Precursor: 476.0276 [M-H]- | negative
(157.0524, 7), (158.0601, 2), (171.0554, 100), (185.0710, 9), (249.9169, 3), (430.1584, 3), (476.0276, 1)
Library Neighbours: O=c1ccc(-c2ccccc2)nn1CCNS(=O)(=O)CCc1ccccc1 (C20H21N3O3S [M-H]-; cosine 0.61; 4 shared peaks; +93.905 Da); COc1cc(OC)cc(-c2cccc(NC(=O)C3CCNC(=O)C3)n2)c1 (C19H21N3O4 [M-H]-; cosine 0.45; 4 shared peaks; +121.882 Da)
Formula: C20H20BrN3O4S
Fragments: 249.9169 C6H5BrNO3S-
Rdbe: 12
Groups: sulfonamide; benzene ring; aryl bromide
Smiles: C(CNS(=O)(=O)c1cc(Br)ccc1OCC)n1nc(-c2ccccc2)ccc1=O
Instrument: Orbitrap ID-X
Collision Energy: 30% (normalized)
